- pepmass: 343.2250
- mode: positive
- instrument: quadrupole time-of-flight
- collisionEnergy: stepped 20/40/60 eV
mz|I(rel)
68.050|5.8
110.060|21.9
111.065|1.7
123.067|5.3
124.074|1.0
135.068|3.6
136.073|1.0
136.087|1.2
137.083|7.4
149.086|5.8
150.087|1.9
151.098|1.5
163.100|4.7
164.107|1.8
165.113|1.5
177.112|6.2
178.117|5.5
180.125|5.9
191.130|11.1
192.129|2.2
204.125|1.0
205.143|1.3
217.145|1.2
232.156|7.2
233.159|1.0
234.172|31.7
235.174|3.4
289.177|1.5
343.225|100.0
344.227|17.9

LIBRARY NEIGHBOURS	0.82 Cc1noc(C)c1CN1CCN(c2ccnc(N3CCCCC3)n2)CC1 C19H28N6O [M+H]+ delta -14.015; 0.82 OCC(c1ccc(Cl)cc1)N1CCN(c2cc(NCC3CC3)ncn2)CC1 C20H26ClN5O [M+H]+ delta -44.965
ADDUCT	[M+H]+
FORMULA	C18H26N6O
FRAGMENTS	234.172 C12H20N5+; 232.156 C12H18N5+; 191.130 C10H15N4+; 137.083 C6H9N4+; 110.060 C6H8NO+
RDBE	9
SMILES	Cc1noc(C)c1CN1CCN(c2cc(NCC3CC3)ncn2)CC1
